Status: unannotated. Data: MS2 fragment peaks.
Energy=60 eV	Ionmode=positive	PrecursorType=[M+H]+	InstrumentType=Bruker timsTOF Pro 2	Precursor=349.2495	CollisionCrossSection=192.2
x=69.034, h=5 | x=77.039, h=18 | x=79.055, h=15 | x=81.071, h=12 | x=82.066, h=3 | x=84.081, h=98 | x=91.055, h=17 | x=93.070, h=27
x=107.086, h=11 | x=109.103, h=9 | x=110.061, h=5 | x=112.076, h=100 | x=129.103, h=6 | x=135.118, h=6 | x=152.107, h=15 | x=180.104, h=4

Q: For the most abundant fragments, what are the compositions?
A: 152.107 C9H14NO+, 112.076 C6H10NO+, 93.070 C7H9+, 91.055 C7H7+, 84.081 C5H10N+, 81.071 C6H9+, 79.055 C6H7+, 77.039 C6H5+
Q: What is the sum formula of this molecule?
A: C20H32N2O3
Q: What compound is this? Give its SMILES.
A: O=C(C1CC1)N1CCCC(C(=O)NC2CCOC3(CCCCC3)C2)C1
Q: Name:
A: 1-cyclopropanecarbonyl-N-{1-oxaspiro[5.5]undecan-4-yl}piperidine-3-carboxamide
